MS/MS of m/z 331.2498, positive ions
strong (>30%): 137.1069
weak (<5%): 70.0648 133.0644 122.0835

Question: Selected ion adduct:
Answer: [M+H]+
Question: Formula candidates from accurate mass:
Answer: C19H30N4O (+1.7 ppm), C9H28F2N10O (+2.9 ppm), C19H38S2 (+3.1 ppm); 6 CHNOPSFCl formulas within 5 ppm
Question: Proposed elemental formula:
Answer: C19H30N4O
Question: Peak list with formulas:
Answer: 137.1069 C8H13N2+, 133.0644 C9H9O+, 122.0835 C7H10N2+, 70.0648 C4H8N+
Question: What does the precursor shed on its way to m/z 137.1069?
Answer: C11H18N2O
Question: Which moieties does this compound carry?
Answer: urea, imidazole
Question: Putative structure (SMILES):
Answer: Cn1ccnc1C1N(C(=O)NCC(C)(C)C2=CCCC2)CC1(C)C
Question: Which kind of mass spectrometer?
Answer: Orbitrap ID-X
Question: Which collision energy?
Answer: 60% (normalized)
